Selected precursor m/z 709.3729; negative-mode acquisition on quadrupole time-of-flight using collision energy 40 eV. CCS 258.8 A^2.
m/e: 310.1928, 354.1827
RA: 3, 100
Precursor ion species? [2M-H]-
What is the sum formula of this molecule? C20H25N3O3
Give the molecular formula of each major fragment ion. 354.1827 C20H24N3O3-
Structure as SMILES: CCN(C(=O)c1ccc(-n2nc(C)c(CCC(=O)O)c2C)cc1)C1CC1
Molecule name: 3-(1-{4-[cyclopropyl(ethyl)carbamoyl]phenyl}-3,5-dimethyl-1H-pyrazol-4-yl)propanoic acid
